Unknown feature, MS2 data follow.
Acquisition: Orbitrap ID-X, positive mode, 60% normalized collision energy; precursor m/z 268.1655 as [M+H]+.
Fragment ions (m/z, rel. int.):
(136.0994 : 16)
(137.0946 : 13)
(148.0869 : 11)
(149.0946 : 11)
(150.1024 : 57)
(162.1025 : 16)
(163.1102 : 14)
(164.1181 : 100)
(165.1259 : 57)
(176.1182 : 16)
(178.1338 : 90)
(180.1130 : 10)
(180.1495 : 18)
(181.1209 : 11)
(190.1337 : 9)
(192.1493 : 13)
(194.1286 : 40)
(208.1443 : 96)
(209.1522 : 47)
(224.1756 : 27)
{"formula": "C13H21N3O3", "smiles": "CCN(CCO)c1cc(C(C)(C)C)nc(C(=O)O)n1"}
